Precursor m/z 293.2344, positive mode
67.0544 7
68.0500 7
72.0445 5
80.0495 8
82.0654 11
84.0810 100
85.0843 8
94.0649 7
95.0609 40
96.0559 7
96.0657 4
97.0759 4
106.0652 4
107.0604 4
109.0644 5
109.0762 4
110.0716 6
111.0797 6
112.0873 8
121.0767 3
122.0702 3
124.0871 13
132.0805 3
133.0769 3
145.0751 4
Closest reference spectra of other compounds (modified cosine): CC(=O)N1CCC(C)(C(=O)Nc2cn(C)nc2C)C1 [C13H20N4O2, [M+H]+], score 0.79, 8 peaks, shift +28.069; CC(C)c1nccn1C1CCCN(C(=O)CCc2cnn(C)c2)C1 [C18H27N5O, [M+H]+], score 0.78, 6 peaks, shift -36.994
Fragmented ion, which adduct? [M+H]+
Which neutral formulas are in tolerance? C13H29FN4O2 (-1.1 ppm), C16H28N4O (+2.8 ppm), C15H33ClN2O (-3.5 ppm), C9H25FN10 (+8.1 ppm); 7 CHNOPSFCl formulas within 10 ppm
What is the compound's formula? C16H28N4O
Fragment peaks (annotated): 124.0871 C6H10N3+; 112.0873 C5H10N3+; 95.0609 C5H7N2+; 94.0649 C6H8N+; 84.0810 C5H10N+; 82.0654 C5H8N+; 80.0495 C5H6N+; 68.0500 C4H6N+
What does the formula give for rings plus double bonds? 5
Moieties: amide, piperidine, pyrazole
Which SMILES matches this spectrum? CCc1c(NC2CCN(C(C)=O)CC2)cnn1CC(C)C
Title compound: 1-(4-{[5-ethyl-1-(2-methylpropyl)-1H-pyrazol-4-yl]amino}piperidin-1-yl)ethan-1-one
Instrument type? Bruker timsTOF Pro 2
CE: 60 eV
Collision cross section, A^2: 176.8
